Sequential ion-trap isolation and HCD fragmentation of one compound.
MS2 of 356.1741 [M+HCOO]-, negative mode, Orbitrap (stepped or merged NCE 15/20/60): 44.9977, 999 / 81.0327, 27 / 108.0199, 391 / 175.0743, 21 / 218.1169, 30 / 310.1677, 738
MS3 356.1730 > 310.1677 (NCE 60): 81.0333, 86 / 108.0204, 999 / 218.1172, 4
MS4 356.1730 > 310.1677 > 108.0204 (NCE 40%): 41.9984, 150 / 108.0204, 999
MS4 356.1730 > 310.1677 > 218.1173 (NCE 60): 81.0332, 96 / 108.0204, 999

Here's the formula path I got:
C18H22N5O3- -(CH2O2)-> C17H20N5O- -(C13H18N2)-> C4H2N3O-
C18H22N5O3- -(CH2O2)-> C17H20N5O- -(C6H6N)-> C11H14N4O-
Which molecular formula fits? C17H21N5O. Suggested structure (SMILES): NC1CC2CC(C(=O)Nc3cnn(Cc4cccnc4)c3)CC12.
